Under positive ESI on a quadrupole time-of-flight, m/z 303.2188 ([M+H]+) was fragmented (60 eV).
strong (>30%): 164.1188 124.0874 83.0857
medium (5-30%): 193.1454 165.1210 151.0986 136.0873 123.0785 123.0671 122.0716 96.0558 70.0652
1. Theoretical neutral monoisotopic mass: 302.2107
2. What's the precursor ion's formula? C17H27N4O+
3. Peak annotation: 193.1454 C10H17N4+; 164.1188 C9H14N3+; 151.0986 C7H11N4+; 136.0873 C7H10N3+; 124.0874 C6H10N3+; 122.0716 C6H8N3+; 96.0558 C4H6N3+; 83.0857 C6H11+
4. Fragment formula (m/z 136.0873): C7H10N3+
5. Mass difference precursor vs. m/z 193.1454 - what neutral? C7H10O
6. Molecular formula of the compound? C17H26N4O
7. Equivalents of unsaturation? 7
8. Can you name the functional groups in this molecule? amide; piperidine
9. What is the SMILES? O=C(C1CCCCC1)N1CCCC(c2nncn2C2CC2)C1
